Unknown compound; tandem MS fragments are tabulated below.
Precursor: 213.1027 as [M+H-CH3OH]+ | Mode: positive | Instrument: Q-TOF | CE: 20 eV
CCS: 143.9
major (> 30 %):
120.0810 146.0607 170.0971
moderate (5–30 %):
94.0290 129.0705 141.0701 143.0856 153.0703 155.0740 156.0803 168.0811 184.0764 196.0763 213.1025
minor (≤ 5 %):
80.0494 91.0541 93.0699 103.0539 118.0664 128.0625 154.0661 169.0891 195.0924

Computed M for [M+H-CH3OH]+: 213.1027 + 31.0189 = 244.1216
Formula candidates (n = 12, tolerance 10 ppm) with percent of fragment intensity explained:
C6H18ClFN6O +0.7 ppm, 38%
C14H16N2O2 +1.9 ppm, 99%
C11H17FN2O3 -2.8 ppm, 62%
C7H13FN8O +8.2 ppm, 35%
Fragments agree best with C14H16N2O2, which has 8 rings plus double bonds and a +1.9 ppm error.
Subformula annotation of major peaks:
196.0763 C13H10NO+, loss of ammonia (H3N)
184.0764 C12H10NO+, loss of CH3N
146.0607 C9H8NO+, loss of C4H5N
120.0810 C8H10N+, loss of C5H3NO
94.0290 C5H4NO+, loss of C8H9N
Matched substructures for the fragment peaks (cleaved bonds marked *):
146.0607 *Cc1cccc(CNC(*)=O)c1
120.0810 *Cc1cccc(CN*)c1
94.0290 *C(=O)c1ccc[nH]1
Taken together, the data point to c1(COC)cccc(CNC(=O)c2ccc[nH]2)c1 (C14H16N2O2).
